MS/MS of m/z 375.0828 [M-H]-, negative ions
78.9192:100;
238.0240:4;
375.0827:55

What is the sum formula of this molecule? C17H21BrN4O
Tentative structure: Cc1cc(NC(=O)C(c2cccc(Br)c2)N2CCCC2)n(C)n1
Instrument: Bruker timsTOF Pro 2
CE: 20/40/60 eV combined
CCS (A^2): 189.3
